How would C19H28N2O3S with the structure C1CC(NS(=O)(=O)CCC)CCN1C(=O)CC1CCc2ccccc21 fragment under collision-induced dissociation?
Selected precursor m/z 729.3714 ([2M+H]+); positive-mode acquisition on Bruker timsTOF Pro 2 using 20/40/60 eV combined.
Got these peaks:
365.1892 100 C19H29N2O3S+
207.1175 29
117.0710 10 C9H9+
84.0807 7 C5H10N+
CCS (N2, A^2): 265.4
